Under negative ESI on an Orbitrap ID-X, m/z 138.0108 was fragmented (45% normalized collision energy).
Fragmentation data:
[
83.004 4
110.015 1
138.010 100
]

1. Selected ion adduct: [M-H]-
2. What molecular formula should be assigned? C5H2FN3O
3. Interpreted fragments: 83.004 C3FN2-
4. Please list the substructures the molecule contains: nitrile; aryl fluoride
5. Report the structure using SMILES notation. N#Cc1nc(F)c[nH]c1=O
